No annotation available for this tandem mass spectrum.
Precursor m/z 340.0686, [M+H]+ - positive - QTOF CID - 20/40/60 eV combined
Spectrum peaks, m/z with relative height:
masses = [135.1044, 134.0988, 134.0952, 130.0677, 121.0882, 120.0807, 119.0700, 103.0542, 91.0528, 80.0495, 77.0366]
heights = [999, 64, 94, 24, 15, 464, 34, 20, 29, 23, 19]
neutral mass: 339.0599
formula: C15H17NO4S2
smiles: Cc1ccc(C)c(N(C)S(=O)(=O)c2cc(C)c(C(=O)O)s2)c1
